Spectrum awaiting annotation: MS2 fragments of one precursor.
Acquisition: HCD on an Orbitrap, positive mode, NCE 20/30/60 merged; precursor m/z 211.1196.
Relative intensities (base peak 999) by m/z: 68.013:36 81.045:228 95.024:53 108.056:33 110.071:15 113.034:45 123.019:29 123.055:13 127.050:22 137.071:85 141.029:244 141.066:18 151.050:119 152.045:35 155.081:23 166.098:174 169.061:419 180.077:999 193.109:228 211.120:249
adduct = [M+H]+
neutral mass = 210.1117
fragments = 193.109 C9H13N4O+; 180.077 C8H10N3O2+; 152.045 C6H6N3O2+; 151.050 C7H7N2O2+; 137.071 C7H9N2O+; 108.056 C5H6N3+
formula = C9H14N4O2
groups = amide, imidazole
smiles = CCn1cnc(C(=O)NC)c1C(=O)NC
name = Etimizol
